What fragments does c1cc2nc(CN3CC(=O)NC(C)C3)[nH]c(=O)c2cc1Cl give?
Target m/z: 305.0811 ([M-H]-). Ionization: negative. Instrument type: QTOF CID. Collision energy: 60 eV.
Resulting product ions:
- Big peaks [> 30 %]: 157.041; 192.009; 193.017
- Mid-size peaks [5–30 %]: 114.021; 149.998; 156.034; 191.001
- Small peaks [≤ 5 %]: 116.015; 142.015; 169.028; 183.045; 183.063
CCS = 171.6
